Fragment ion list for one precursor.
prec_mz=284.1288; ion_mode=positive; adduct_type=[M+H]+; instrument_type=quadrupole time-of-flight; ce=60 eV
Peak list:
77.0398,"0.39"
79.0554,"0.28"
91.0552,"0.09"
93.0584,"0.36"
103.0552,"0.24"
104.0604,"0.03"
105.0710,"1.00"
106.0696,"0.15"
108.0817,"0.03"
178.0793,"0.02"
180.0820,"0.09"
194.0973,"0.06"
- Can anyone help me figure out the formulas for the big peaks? 194.0973 C14H12N+, 108.0817 C7H10N+, 105.0710 C8H9+, 103.0552 C8H7+, 93.0584 C6H7N+, 91.0552 C7H7+, 79.0554 C6H7+, 77.0398 C6H5+
- Deduce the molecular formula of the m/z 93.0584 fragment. C6H7N+
- Proposed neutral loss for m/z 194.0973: C3H6O3
- What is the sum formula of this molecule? C17H17NO3
- Detected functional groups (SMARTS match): carboxylic acid; amide; benzene ring
- Proposed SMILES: Cc1cccc(CC(=O)Nc2ccc(C)c(C(=O)O)c2)c1
